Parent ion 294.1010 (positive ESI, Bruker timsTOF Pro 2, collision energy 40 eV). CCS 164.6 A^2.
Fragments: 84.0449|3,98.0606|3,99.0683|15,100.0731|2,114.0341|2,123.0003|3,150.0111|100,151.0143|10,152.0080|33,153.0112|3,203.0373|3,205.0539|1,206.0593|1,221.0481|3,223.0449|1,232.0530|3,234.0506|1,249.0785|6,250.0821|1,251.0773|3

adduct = [M+H]+
precursor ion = C14H17ClN3O2+
fragments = 249.0785 C13H14ClN2O+; 221.0481 C11H10ClN2O+; 150.0111 C8H5ClN+; 99.0683 C5H9NO+; 84.0449 C4H6NO+
formula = C14H16ClN3O2
groups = amide; tertiary amine; nitrile; benzene ring; morpholine; aryl chloride
smiles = CC1OCCN(Cc2ccc(Cl)cc2C#N)C1C(N)=O
